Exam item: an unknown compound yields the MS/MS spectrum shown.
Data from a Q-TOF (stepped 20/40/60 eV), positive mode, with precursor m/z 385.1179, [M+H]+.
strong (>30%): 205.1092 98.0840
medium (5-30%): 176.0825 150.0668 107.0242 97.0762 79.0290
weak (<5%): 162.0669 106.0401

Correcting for [M+H]+, the parent compound comes out at 385.1179 - 1.0073 = 384.1106 Da.
Mass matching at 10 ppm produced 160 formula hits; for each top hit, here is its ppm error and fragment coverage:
C13H14F2N8O4 0.0 ppm, 100%
C15H17F5N2O4 -0.6 ppm, 100%
C23H16N2O4 -1.0 ppm, 100%
C18H17ClN6O2 +1.2 ppm, 100%
Peak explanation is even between C18H17ClN6O2 and C23H16N2O4. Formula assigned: C18H17ClN6O2 (+1.2 ppm, RDBE 13).
Fragment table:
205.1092 C10H13N4O+, loss of C8H5ClN2O
176.0825 C9H10N3O+, loss of C9H8ClN3O
150.0668 C7H8N3O+, loss of C11H10ClN3O
107.0242 C5H3N2O+, loss of C13H15ClN4O
98.0840 C5H10N2+, loss of C13H8ClN4O2
97.0762 C5H9N2+, loss of C13H9ClN4O2
79.0290 C4H3N2+, loss of C14H15ClN4O2
Give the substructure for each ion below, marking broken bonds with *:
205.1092 *CN1CCN(C(=O)c2cnccn2)CC1
176.0825 *CCN(CC*)C(=O)c1cnccn1
107.0242 *C(=O)c1cnccn1
98.0840 *CN1CCN(*)CC1
These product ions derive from O=C(c1cnccn1)N1CCN(Cc2nc(-c3ccc(Cl)cc3)no2)CC1, molecular formula C18H17ClN6O2.
